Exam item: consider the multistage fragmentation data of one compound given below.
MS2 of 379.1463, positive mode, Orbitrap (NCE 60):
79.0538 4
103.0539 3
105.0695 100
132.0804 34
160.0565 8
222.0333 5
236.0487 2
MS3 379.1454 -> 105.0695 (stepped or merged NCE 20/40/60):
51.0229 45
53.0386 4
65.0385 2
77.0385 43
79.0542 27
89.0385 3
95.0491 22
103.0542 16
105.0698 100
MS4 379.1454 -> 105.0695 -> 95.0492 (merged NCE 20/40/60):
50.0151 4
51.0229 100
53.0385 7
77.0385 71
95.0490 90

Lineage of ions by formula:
C19H21F2N2O4+ -(C11H12F2N2O4)-> C8H9+
1. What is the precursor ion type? [M+H]+
2. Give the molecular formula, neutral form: C19H20F2N2O4
3. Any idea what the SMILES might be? O=C(CC(NCCc1ccccc1)C(=O)O)Nc1ccc(OC(F)F)cc1
